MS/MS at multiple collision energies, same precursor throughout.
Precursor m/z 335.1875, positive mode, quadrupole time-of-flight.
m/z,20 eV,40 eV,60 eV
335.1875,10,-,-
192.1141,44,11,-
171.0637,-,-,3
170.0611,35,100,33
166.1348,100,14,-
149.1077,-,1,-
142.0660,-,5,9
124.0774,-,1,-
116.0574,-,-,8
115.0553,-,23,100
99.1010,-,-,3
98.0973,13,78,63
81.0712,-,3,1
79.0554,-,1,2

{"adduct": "[M+H]+", "formula": "C20H22N4O", "smiles": "O=C(c1ccc(-c2ccccc2)[nH]1)N1CCC(Cn2cccn2)CC1"}
